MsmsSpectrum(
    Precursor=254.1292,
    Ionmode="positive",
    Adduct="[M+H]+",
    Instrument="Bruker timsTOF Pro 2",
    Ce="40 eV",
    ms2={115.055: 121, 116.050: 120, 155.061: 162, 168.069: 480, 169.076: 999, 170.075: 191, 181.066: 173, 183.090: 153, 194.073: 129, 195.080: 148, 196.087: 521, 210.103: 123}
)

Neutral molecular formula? C15H15N3O
Top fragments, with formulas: 196.087 C12H10N3+; 169.076 C11H9N2+; 168.069 C11H8N2+
Compute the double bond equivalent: 10
Canonical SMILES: CC1CN(c2c(C#N)cnc3ccccc23)CCO1
